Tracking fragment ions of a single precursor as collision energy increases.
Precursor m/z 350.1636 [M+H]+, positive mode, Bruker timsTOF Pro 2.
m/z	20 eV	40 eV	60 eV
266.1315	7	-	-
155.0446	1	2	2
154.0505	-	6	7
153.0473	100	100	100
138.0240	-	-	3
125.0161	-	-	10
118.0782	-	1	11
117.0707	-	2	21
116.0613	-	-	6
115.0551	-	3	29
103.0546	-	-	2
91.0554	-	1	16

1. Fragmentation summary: 153.0473 C9H10Cl+; 118.0782 C9H10+; 117.0707 C9H9+; 115.0551 C9H7+; 91.0554 C7H7+
2. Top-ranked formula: C18H24ClN3O2
3. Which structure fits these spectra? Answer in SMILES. Cc1noc(C(NCc2c(C)cc(Cl)cc2C)C2CCOCC2)n1
